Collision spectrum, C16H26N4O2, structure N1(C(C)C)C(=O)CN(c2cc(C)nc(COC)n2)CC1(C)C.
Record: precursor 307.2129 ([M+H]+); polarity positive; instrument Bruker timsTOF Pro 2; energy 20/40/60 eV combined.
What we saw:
S over 30%: 220.1450,307.2139 | M 5 to 30%: 107.0606,208.1449,265.1664 | W up to 5%: 173.0950
